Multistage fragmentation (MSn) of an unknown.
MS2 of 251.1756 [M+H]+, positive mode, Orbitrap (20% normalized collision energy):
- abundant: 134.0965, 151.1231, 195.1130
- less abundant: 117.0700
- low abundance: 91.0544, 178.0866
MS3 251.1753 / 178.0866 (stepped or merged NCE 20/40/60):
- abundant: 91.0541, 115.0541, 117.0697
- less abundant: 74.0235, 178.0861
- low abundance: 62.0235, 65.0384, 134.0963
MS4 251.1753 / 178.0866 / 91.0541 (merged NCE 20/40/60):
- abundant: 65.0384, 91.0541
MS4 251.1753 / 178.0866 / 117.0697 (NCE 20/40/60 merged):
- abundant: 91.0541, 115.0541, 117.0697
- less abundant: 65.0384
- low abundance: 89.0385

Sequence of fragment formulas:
C14H23N2O2+, minus C4H11N gives C10H12NO2+, minus C3H5NO2 gives C7H7+
C14H23N2O2+, minus C4H11N gives C10H12NO2+, minus CH3NO2 gives C9H9+
{"formula": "C14H22N2O2", "class": "Phenethylamines", "smiles": "CC(C)(C)OC(=O)NC(CN)Cc1ccccc1"}
